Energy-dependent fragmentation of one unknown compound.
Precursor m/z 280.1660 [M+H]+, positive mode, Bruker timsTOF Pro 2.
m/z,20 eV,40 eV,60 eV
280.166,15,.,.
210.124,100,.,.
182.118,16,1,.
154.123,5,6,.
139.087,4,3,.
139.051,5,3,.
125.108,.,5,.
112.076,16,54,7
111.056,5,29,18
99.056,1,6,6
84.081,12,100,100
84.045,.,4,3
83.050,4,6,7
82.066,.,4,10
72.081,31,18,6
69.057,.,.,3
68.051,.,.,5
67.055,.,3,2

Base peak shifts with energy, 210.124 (C10H16N3O2+) first, then 84.081 (C5H10N+) at the top of the ramp.
{"fragments": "210.124 C10H16N3O2+; 182.118 C10H16NO2+; 112.076 C6H10NO+; 111.056 C5H7N2O+; 84.081 C5H10N+; 72.081 C4H10N+", "formula": "C14H21N3O3", "smiles": "Cc1cc(NC(=O)CN(CC2CCOC2)C2CC2)no1"}
